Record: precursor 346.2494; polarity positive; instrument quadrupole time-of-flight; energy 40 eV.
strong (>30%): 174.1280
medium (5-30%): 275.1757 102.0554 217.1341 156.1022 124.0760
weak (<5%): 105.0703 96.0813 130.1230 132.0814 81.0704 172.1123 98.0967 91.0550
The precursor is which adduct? [M+H]+. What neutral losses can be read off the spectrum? C4H9N (pyrrolidine) to 275.1757. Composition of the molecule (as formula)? C20H31N3O2. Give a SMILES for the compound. C1CCN(C(=O)NC(CN2CCCC2)c2ccccc2)CC1COC.
